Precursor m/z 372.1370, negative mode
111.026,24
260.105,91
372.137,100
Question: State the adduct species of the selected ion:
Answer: [M-H]-
Question: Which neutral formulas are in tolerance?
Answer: C19H20FN3O4 (+1.3 ppm), C11H22ClF6N5 (-6.7 ppm), C16H30Cl2FNOS (+9.0 ppm), C17H28NO4PS (-9.1 ppm); 89 CHNOPSFCl formulas within 10 ppm
Question: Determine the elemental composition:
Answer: C19H20FN3O4
Question: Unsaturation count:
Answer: 11
Question: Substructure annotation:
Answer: amide, benzene ring, aryl fluoride
Question: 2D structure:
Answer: CC(=O)Nc1cc(NC(C)=O)cc(C(=O)NCCOc2ccccc2F)c1
Question: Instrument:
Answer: Bruker timsTOF Pro 2
Question: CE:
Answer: 20 eV
Question: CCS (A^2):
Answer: 191.8
